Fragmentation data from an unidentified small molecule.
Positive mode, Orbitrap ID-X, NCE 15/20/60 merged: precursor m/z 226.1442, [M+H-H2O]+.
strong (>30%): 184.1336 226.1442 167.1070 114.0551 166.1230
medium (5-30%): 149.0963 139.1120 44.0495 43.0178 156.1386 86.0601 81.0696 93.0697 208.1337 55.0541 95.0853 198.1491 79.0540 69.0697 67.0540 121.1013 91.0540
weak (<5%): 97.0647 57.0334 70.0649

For [M+H-H2O]+ the neutral molecule weighs 226.1442 + 17.0033 = 243.1475.
At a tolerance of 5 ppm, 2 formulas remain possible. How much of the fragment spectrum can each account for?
C12H21NO4 +1.8 ppm, 98%
Most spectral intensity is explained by C12H21NO4; it sits at +1.8 ppm with RDBE 3.
Working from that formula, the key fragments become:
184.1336 C10H18NO2+, loss of ketene (C2H2O)
167.1070 C10H15O2+, loss of C2H5NO
166.1230 C10H16NO+, loss of C2H4O2
149.0963 C10H13O+, loss of C2H7NO2
114.0551 C5H8NO2+, loss of C7H12O
Fragmentation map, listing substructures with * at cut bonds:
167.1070 *C(=O)C(C)CCCCC(=O)C(*)C
114.0551 *C(=O)C(C)NC(C)=O
Correct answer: CC(=O)NC(C)C(=O)CCCCC(C)C(=O)O with formula C12H21NO4
Can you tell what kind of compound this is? Fatty acids and conjugates
